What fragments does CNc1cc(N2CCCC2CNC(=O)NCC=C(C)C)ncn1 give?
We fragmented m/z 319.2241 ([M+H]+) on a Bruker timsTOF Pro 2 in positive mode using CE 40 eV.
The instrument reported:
peakList:
  81.0454: 3
  125.0815: 2
  137.0826: 16
  149.0836: 3
  150.0909: 6
  163.0982: 11
  178.1208: 3
  189.1139: 6
  191.1296: 70
  206.1404: 3
  234.1355: 100
